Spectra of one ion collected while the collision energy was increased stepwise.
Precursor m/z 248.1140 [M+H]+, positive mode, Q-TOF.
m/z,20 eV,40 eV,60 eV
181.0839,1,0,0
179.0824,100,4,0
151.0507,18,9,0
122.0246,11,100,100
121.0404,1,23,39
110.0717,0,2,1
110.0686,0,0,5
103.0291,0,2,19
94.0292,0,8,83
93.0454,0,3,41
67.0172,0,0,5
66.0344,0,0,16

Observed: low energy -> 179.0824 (C9H11N2O2+) base peak; high energy -> 122.0246 (C6H4NO2+) base peak.
Can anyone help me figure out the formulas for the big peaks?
179.0824 C9H11N2O2+; 151.0507 C7H7N2O2+; 122.0246 C6H4NO2+; 121.0404 C6H5N2O+; 103.0291 C6H3N2+; 94.0292 C5H4NO+; 93.0454 C5H5N2+; 66.0344 C4H4N+
Neutral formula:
C11H13N5O2
What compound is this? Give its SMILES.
O=C(NCCCn1cncn1)c1cccnc1O
